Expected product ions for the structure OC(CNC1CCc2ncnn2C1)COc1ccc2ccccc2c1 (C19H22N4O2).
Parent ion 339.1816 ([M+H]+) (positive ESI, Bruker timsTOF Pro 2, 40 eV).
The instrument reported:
MZ | Int.
:-: | :-:
96.0557 | 0.14
112.0756 | 0.17
122.0717 | 1.00
151.0993 | 0.11
155.0859 | 0.25
157.0646 | 0.15
183.0803 | 0.19
256.1344 | 0.12
CCS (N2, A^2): 170.5
